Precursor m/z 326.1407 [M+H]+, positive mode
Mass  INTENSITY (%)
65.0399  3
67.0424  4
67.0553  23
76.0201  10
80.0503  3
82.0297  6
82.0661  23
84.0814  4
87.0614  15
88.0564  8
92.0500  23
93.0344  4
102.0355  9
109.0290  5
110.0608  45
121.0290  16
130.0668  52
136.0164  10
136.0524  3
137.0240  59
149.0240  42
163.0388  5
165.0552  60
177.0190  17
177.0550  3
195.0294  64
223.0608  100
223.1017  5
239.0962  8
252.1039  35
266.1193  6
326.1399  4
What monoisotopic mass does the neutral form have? 325.1326
Which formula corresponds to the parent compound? C16H20FNO5
Key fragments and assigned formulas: 252.1039 C13H15FNO3+; 223.0608 C11H11O5+; 195.0294 C9H7O5+; 130.0668 C6H9FNO+; 92.0500 C6H6N+
Structure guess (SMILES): CCOc1cc(C(=O)N2CC(C)C(F)C2)ccc1OCC(=O)O
Known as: rac-2-{2-ethoxy-4-[(3R,4R)-3-fluoro-4-methylpyrrolidine-1-carbonyl]phenoxy}acetic acid
Instrument: Bruker timsTOF Pro 2
Collision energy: 40 eV
Collision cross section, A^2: 179.8
